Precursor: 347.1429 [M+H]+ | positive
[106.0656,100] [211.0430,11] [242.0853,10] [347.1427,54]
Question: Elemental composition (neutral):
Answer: C18H22N2O3S
Question: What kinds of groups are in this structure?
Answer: sulfonamide; benzene ring; pyridine
Question: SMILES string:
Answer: CC(c1ccccn1)N(C)S(=O)(=O)c1cccc2c1OC(C)(C)C2
Question: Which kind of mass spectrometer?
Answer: Bruker timsTOF Pro 2
Question: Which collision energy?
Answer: 20 eV
Question: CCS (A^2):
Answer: 176.9
